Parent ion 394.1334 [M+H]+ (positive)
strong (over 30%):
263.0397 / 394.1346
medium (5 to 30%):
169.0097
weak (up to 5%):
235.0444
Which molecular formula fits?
C19H21ClFN3O3
Identify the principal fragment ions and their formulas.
263.0397 C13H9ClFN2O+
Write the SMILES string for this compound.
COC1CN(C(=O)c2nn(-c3cccc(Cl)c3F)c3c2CCC3)CC1OC
Proposed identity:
(3R,4S)-1-[1-(3-chloro-2-fluorophenyl)-1H,4H,5H,6H-cyclopenta[c]pyrazole-3-carbonyl]-3,4-dimethoxypyrrolidine
Which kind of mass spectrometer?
Bruker timsTOF Pro 2
Energy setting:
20/40/60 eV combined
Collision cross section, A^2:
194.3
